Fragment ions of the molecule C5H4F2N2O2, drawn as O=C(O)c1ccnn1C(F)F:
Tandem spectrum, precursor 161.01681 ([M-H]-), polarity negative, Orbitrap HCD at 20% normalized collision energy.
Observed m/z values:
<peaks>
161.01606	7
117.02649	100
90.01558	41
70.00932	9
50.00314	11
</peaks>
